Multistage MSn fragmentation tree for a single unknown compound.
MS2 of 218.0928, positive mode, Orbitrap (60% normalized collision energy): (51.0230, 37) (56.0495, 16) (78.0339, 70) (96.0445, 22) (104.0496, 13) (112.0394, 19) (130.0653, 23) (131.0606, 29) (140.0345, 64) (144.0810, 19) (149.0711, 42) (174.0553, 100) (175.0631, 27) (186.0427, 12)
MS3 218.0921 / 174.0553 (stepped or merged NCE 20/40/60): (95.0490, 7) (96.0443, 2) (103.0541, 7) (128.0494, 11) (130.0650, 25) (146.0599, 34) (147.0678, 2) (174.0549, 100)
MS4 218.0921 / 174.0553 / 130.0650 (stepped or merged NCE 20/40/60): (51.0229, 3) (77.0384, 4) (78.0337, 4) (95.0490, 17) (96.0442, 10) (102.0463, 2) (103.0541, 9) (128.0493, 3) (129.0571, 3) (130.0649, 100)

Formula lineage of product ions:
C11H12N3O2+, minus CH4N2 gives C10H8NO2+, minus CO2 gives C9H8N+
adduct: [M+H]+
formula: C11H11N3O2
smiles: Cc1cc(C)n(-c2ccc(C(=O)O)cn2)n1
